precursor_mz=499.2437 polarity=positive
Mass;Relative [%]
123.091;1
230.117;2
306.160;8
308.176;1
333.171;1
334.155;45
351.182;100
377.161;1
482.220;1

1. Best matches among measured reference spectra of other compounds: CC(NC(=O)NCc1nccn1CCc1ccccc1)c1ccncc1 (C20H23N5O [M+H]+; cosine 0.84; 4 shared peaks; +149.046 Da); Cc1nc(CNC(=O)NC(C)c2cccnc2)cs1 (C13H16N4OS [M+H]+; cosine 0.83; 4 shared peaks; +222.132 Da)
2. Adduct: [M+H]+
3. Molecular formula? C28H30N6O3
4. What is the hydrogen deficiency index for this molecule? 17
5. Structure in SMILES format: CNc1cccc(NC(=O)NC2N=C(c3ccccn3)c3ccccc3N(CC(=O)C(C)(C)C)C2=O)c1
6. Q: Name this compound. Sograzepide
7. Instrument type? Orbitrap ID-X
8. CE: NCE 20%
